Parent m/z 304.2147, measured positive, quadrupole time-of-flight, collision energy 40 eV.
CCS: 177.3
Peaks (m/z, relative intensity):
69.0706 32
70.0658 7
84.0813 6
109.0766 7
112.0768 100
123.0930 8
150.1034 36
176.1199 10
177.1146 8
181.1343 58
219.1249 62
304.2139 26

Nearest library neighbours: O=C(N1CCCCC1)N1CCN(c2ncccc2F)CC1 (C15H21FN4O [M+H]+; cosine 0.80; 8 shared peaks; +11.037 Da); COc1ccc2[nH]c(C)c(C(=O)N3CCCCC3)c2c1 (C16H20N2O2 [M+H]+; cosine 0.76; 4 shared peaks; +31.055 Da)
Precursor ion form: [M+H]+
Formula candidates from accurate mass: C14H30N3O2P (-0.5 ppm), C13H26FN5O2 (+1.2 ppm), C16H25N5O (+5.0 ppm), C15H29NO5 (+9.4 ppm); 8 CHNOPSFCl formulas within 10 ppm
What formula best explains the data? C16H25N5O
Product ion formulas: 219.1249 C11H15N4O+, 181.1343 C10H17N2O+, 150.1034 C8H12N3+, 112.0768 C6H10NO+, 69.0706 C5H9+
Do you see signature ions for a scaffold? 84.0813 = tetrahydropyridinium (piperidine type)
Canonical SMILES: Cc1cc(N2CCN(C(=O)N3CCCCC3)CC2)nc(C)n1
